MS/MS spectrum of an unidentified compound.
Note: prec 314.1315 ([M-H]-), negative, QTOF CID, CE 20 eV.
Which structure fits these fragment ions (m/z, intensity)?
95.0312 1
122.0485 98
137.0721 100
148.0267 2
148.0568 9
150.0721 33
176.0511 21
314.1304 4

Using [M-H]-, the arithmetic 314.1315 + 1.0073 gives 315.1388 Da for M.
10 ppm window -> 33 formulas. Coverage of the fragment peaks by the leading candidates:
C10H18FN9S -0.7 ppm, 100%
C17H18FN3O2 +1.5 ppm, 100%
C14H19F2N3O3 -2.1 ppm, 100%
C17H18FN3O2 or C10H18FN9S? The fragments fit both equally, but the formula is C17H18FN3O2 (+1.5 ppm, RDBE 10).
Interpreting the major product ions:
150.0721 C9H9FN-, loss of C8H8N2O2
148.0568 C9H7FN-, loss of C8H10N2O2
137.0721 C7H9N2O-, loss of C10H8FNO
122.0485 C6H6N2O-, loss of C11H11FNO
Explained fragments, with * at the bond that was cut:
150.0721 *NC1CC1c1cccc(F)c1
148.0568 *NC1CC1c1cccc(F)c1
137.0721 *Nc1ccc(OC)nc1C
The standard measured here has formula C17H18FN3O2 and structure COc1ccc(NC(=O)NC2CC2c2cccc(F)c2)c(C)n1.
